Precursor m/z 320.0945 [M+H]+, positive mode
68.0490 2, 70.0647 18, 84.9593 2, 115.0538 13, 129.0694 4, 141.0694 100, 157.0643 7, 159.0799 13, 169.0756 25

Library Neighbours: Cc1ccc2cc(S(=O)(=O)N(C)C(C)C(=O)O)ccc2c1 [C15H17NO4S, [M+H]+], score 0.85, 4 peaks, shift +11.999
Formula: C16H17NO4S
Diagnostic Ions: 70.0647 = pyrrolinium (proline/pyrrolidine immonium)
Groups: carboxylic acid, sulfonamide, benzene ring, pyrrolidine
Name: 1-[(4-methyl-1-naphthyl)sulfonyl]proline
Smiles: Cc1ccc(S(=O)(=O)N2CCCC2C(=O)O)c2ccccc12
Instrument: Orbitrap ID-X
Collision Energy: NCE 60
